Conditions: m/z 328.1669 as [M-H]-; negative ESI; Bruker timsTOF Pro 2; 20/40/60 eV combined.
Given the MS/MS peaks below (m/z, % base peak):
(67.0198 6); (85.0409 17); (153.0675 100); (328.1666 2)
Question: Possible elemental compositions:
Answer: C18H23N3O3 (+0.7 ppm), C11H23N9OS (-1.4 ppm), C15H24FN3O4 (-2.8 ppm), C16H28NO4P (-4.3 ppm), C16H20FN7 (-6.8 ppm); 35 CHNOPSFCl formulas within 10 ppm
Question: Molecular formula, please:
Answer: C18H23N3O3
Question: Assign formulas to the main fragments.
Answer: 153.0675 C7H9N2O2-, 85.0409 C3H5N2O-, 67.0198 C4H3O-
Question: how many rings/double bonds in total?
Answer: 9
Question: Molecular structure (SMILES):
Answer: CC(CCc1ccccc1)NC(=O)NCCNC(=O)c1ccco1
